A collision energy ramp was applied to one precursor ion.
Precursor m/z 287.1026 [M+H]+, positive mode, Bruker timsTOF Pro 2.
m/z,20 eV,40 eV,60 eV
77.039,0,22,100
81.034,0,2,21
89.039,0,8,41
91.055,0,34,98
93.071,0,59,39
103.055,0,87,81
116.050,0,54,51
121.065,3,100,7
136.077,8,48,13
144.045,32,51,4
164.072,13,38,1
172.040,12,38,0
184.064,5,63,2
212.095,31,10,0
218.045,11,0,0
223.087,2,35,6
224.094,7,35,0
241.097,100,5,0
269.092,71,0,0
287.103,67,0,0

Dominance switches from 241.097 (C14H13N2O2+) to 77.039 (C6H5+) across the collision energy range.
{"formula": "C15H14N2O4", "smiles": "O=C(O)c1ccc(C(=O)N2CCCC2c2ccco2)cn1", "name": "5-[2-(furan-2-yl)pyrrolidine-1-carbonyl]pyridine-2-carboxylic acid"}
